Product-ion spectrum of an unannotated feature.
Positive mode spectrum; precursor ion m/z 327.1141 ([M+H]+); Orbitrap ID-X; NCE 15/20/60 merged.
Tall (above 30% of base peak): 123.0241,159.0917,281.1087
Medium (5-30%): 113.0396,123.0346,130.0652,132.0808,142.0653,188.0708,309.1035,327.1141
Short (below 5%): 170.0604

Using [M+H]+, the arithmetic 327.1141 - 1.0073 gives 326.1068 Da for M.
Taking C18H15FN2O3 from the 32 candidates at 5 ppm (+0.5 ppm error, RDBE 12).
Diagnostic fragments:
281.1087 C17H14FN2O+, loss of formic acid (or H2O + CO) (CH2O2)
159.0917 C10H11N2+, loss of C8H5FO3; tryptophan immonium
132.0808 C9H10N+, loss of C9H6FNO3
130.0652 C9H8N+, loss of C9H8FNO3; indolylmethyl (quinolinium)
123.0241 C7H4FO+, loss of C11H12N2O2
Portions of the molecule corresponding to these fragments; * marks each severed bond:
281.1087 *C(Cc1c[nH]c2ccccc12)NC(=O)c1ccc(F)cc1
159.0917 *NC(*)Cc1c[nH]c2ccccc12
132.0808 *Cc1c[nH]c2ccccc12
130.0652 *Cc1c[nH]c2ccccc12
Answer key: 2-[(4-fluorobenzoyl)amino]-3-(1H-indol-3-yl)propanoic acid (C18H15FN2O3); SMILES O=C(NC(Cc1c[nH]c2ccccc12)C(=O)O)c1ccc(F)cc1
Superclass/class: Benzoic acids and derivatives
